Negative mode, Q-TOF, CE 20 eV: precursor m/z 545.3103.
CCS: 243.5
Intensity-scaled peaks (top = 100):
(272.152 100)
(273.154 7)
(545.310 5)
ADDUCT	[2M-H]-
NEUTRAL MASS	273.1590
FORMULA	C14H19N5O
FRAGMENTS	272.152 C14H18N5O-
RDBE	8
